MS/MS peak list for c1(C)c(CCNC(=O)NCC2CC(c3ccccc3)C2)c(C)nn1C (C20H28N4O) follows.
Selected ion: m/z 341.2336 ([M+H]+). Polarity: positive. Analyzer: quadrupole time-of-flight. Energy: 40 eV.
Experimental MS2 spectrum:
ABUNDANT, 30-100%: m/z 137.1080 [C8H13N2+]
LESS ABUNDANT, 5-30%: m/z 91.0553 [C7H7+] 180.1139 [C9H14N3O+]
LOW ABUNDANCE, 0-5%: m/z 154.1347 [C8H16N3+]
CCS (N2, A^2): 172.4
